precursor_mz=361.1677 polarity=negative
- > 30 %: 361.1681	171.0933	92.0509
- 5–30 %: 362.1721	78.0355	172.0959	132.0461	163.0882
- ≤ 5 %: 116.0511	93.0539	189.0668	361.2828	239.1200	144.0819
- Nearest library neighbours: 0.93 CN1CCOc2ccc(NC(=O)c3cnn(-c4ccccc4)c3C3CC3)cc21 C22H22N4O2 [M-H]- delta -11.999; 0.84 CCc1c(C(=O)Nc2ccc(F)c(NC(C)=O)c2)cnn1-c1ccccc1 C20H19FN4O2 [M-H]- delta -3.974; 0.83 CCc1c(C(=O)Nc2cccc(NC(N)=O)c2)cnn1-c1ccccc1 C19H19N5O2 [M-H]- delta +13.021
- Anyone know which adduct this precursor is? [M-H]-
- Neutral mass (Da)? 362.1743
- Proposed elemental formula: C21H22N4O2
- Which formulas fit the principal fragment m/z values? 171.0933 C11H11N2-; 163.0882 C9H11N2O-; 132.0461 C8H6NO-; 92.0509 C6H6N-; 78.0355 C5H4N-
- Detected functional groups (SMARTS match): amide; benzene ring; pyrazole
- Structure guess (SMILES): CCc1c(C(=O)Nc2ccc(CC(=O)NC)cc2)cnn1-c1ccccc1
- MS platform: Bruker timsTOF Pro 2
- CE: stepped 20/40/60 eV
- CCS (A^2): 201.7
